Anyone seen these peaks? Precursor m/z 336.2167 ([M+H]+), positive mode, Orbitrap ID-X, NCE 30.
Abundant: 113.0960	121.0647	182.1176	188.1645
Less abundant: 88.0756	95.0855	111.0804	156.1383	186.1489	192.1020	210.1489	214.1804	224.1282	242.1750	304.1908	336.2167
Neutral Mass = 335.2097
Fragments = 188.1645 C10H22NO2+, 186.1489 C10H20NO2+, 182.1176 C10H16NO2+, 121.0647 C8H9O+, 113.0960 C7H13O+
Formula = C19H29NO4
Groups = amide, methoxy, benzene ring
Smiles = COCCN(CC1(C)CCOCC1)C(=O)C(C)Oc1ccccc1
Name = N-(2-methoxyethyl)-N-[(4-methyloxan-4-yl)methyl]-2-phenoxypropanamide
